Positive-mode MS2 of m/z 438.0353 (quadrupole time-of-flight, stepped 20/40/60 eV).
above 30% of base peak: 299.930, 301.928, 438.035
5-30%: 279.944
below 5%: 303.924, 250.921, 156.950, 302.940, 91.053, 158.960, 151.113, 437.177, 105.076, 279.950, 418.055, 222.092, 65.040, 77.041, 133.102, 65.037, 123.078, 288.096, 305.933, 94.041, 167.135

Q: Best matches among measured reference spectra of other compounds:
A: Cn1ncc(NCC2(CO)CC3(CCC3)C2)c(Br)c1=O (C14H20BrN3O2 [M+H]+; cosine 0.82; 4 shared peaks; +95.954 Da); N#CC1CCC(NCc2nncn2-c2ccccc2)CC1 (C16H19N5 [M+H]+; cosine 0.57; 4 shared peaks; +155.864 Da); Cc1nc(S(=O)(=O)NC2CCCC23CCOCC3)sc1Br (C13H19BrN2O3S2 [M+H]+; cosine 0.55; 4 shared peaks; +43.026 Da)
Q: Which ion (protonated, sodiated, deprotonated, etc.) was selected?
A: [M+Na]+
Q: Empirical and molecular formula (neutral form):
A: C17H22BrNO4S
Q: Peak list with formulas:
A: 299.930 C8H8BrNNaO3S+; 279.944 C11H7BrNOS+
Q: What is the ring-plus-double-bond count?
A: 7
Q: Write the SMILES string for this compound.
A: COc1ccc(Br)cc1S(=O)(=O)N1CC2(CCOCC2)C1C1CC1
